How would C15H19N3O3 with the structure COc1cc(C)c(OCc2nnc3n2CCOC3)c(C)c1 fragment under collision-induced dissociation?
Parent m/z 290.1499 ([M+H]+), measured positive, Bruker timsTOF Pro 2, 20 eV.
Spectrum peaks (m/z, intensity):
138.0666 [117][C6H8N3O+]  139.0745 [999][C8H11O2+]  151.0759 [28][C9H11O2+]  152.0839 [30]  258.1242 [102][C14H16N3O2+]  275.1269 [50][C14H17N3O3+]  290.1503 [408][C15H20N3O3+]
CCS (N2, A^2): 170.4
